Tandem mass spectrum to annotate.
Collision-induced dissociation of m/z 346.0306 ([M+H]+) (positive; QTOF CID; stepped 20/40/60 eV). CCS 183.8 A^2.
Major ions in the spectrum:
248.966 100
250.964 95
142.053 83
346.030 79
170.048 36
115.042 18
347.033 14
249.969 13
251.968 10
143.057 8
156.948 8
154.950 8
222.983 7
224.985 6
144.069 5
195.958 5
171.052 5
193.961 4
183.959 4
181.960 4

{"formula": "C14H12BrN5O", "groups": "amide; benzene ring; pyrazole; aryl bromide", "smiles": "n1cc(C(=O)Nc2cnn(C)c2)cn1-c1ccc(Br)cc1"}
